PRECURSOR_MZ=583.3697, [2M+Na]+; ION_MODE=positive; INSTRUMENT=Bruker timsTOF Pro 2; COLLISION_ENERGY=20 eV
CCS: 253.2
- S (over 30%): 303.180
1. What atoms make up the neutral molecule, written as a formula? C14H24N4O2
